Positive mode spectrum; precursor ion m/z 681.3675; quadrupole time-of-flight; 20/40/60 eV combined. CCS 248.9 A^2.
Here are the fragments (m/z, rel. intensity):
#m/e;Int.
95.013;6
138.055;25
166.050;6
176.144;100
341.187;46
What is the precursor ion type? [2M+H]+. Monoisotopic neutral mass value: 340.1787. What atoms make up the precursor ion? C40H49N4O6+. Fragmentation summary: 341.187 C20H25N2O3+, 176.144 C12H18N+, 166.050 C8H8NO3+, 138.055 C7H8NO2+, 95.013 C5H3O2+. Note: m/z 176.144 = C12H18N+. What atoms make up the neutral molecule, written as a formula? C20H24N2O3. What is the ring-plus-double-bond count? 10. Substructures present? amide, benzene ring, furan. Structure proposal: C(C)(C)(C)C1CN(C(=O)C(C)NC(=O)c2ccoc2)c2ccccc21.
